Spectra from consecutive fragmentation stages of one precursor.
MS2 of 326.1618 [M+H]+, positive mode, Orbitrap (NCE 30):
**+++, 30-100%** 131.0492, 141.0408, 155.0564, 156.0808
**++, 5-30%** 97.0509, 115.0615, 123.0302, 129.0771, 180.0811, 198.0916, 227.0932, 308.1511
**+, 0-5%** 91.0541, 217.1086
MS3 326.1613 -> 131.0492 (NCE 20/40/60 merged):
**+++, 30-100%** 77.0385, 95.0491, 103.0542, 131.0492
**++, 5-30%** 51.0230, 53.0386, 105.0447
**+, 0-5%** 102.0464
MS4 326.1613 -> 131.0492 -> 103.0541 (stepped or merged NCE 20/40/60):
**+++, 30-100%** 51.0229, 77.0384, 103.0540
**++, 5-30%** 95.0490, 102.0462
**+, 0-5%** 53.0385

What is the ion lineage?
C17H20N5O2+ -(C8H13N5O)-> C9H7O+ -(CO)-> C8H7+
What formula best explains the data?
C17H19N5O2
Structure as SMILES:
COCc1nc(NC(=O)CC(c2ccccc2)n2cccc2)n[nH]1
Compound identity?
N-(3-(methoxymethyl)-1H-1,2,4-triazol-5-yl)-3-phenyl-3-(1H-pyrrol-1-yl)propanamide
